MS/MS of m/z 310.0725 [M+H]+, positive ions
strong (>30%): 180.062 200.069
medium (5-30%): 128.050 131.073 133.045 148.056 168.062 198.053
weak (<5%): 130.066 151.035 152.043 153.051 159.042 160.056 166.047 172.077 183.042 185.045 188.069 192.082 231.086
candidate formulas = C12H14F3NO3S (+1.9 ppm), C9H13ClF5N3O (-4.9 ppm), C14H13ClFN3O2 (-9.1 ppm); 60 CHNOPSFCl formulas within 10 ppm
formula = C12H14F3NO3S
fragments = 200.069 C10H9F3N+, 198.053 C10H7F3N+, 180.062 C10H8F2N+, 168.062 C9H8F2N+, 133.045 C9H6F+, 131.073 C9H9N+, 130.066 C9H8N+
groups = sulfonamide; benzene ring; morpholine; trifluoromethyl
smiles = CS(=O)(=O)N1CCOC(c2ccccc2C(F)(F)F)C1
instrument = Bruker timsTOF Pro 2
collision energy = 40 eV
